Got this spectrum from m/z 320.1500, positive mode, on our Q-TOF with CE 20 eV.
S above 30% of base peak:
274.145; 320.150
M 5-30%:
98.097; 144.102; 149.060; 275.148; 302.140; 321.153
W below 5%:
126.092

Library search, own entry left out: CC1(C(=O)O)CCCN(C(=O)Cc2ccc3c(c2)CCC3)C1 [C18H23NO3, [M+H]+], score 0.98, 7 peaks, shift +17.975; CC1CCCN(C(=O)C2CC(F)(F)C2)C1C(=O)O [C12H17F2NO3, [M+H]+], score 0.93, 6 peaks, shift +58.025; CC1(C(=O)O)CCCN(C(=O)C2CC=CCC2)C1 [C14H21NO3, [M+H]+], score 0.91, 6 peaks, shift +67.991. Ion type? [M+H]+. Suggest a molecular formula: C17H21NO5. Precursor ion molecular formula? C17H22NO5+. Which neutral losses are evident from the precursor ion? CH2O2 (formic acid (or H2O + CO)) to 274.145. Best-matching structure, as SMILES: CC1(C(=O)O)CCCN(C(=O)Cc2ccc3c(c2)OCCO3)C1.
